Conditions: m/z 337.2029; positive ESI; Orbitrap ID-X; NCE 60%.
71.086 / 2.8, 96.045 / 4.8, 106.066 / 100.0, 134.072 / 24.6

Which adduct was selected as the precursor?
[M+H]+
Formula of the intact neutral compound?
C20H24N4O
Can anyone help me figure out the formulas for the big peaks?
134.072 C7H8N3+, 106.066 C7H8N+, 96.045 C5H6NO+
Top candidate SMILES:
CCC(CC)C(=O)Nc1nc2ccccc2n1CCc1ccccn1
Name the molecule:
2-ethyl-N-{1-[2-(pyridin-2-yl)ethyl]-1H-1,3-benzodiazol-2-yl}butanamide
